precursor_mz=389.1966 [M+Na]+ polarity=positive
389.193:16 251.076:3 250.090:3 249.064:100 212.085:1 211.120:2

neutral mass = 366.2056
formula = C21H26N4O2
groups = tertiary amine; urea; benzene ring; pyridine; piperidine
smiles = O=C(Nc1cccn(Cc2ccccc2)c1=O)NC1CCN(C2CC2)CC1
instrument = Bruker timsTOF Pro 2
collision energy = 20 eV
ccs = 199.4
